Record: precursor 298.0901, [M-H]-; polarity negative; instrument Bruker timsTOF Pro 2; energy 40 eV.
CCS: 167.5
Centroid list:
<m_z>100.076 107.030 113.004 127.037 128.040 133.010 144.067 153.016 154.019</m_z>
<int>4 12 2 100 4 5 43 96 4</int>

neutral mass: 299.0969
precursor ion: C14H14F2NO4-
fragments: 153.016 C8H3F2O-; 144.067 C6H10NO3-; 133.010 C8H2FO-; 127.037 C7H5F2-; 107.030 C7H4F-; 100.076 C5H10NO-
formula: C14H15F2NO4
rdbe: 7
groups: carboxylic acid; amide; benzene ring; morpholine; aryl fluoride
smiles: O=C(O)CC1CN(C(=O)Cc2cc(F)ccc2F)CCO1
